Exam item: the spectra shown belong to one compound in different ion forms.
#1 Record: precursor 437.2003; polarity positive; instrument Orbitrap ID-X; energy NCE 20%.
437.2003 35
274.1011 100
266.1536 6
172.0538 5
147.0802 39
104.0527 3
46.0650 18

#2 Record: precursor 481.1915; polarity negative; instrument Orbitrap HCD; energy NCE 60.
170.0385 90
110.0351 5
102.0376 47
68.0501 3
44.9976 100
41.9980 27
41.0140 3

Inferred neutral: 436.1930 from 437.2003 as [M+H]+, 436.1933 from 481.1915 as [M+HCOO]-
formula	C24H28N4O2S
fragments	from the [M+H]+ precursor, 274.1011 C14H16N3OS+, 266.1536 C18H20NO+, 172.0538 C6H10N3OS+, 147.0802 C10H11O+
smiles	CC(C)c1ccc(C(=O)NC(Cc2ccccc2)c2nnc(N3CCSCC3)o2)cc1
